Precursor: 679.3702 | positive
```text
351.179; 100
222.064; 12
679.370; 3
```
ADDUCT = [2M+Na]+
NEUTRAL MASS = 328.1899
FORMULA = C18H24N4O2
NAME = (5S)-2,2,5-trimethyl-N-(5-methyl-1-phenyl-1H-pyrazol-3-yl)morpholine-4-carboxamide
SMILES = Cc1cc(NC(=O)N2CC(C)(C)OCC2C)nn1-c1ccccc1
INSTRUMENT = Bruker timsTOF Pro 2
COLLISION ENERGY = 20/40/60 eV combined
CCS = 262.4
